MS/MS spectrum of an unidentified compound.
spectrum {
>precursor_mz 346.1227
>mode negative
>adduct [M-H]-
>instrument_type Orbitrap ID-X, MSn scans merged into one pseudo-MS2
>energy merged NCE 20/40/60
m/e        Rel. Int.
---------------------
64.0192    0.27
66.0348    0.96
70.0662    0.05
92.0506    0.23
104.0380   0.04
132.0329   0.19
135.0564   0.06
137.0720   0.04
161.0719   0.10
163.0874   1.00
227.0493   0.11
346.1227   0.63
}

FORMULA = C17H21N3O3S
NAME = 2-ETHYL-N-(2-ETHYLPHENYL)-1-OXO-1H,2H,3H,4H-PYRROLO[1,2-A]PYRAZINE-7-SULFONAMIDE
SMILES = CCc1ccccc1NS(=O)(=O)c1cc2n(c1)CCN(CC)C2=O
